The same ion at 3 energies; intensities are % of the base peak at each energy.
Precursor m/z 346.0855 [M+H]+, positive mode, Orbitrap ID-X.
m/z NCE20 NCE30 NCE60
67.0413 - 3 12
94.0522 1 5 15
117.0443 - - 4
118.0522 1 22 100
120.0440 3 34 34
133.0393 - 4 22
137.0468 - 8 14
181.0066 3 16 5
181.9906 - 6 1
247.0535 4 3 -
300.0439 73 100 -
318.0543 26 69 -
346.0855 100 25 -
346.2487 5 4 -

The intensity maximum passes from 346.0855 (C16H16N3O4S+) at low energy to 118.0522 (C7H6N2+) at high energy.
1. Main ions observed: 318.0543 C14H12N3O4S+, 300.0439 C14H10N3O3S+, 181.0066 C7H5N2O2S+, 137.0468 C7H7NO2+, 120.0440 C7H6NO+, 118.0522 C7H6N2+
2. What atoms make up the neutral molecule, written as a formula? C16H15N3O4S
3. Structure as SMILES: CCOC(=O)c1ccc(NS(=O)(=O)c2c[nH]c3ncccc23)cc1
